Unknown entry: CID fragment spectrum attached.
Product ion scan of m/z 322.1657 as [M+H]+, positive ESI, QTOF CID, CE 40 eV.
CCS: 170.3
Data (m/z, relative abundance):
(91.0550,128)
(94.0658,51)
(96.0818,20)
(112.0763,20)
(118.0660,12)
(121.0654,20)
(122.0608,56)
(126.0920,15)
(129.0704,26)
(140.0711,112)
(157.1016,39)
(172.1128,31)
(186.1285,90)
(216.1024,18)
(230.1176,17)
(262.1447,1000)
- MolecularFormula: C17H23NO5
- List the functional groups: carboxylic acid; amide; methoxy; benzene ring; piperidine
- Assigned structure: COCC1(C(=O)O)CCN(C(=O)C(OC)c2ccccc2)CC1
